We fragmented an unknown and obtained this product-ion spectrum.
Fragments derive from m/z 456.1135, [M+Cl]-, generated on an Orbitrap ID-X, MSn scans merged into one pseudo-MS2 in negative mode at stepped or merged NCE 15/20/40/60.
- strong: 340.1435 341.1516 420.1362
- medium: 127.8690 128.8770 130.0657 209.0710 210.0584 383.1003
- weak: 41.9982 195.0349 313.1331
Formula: C23H23N3O3S
Smiles: CS(=O)(=O)N1CCCc2cc(C(=O)Nc3ccc(Cc4ccncc4)cc3)ccc21
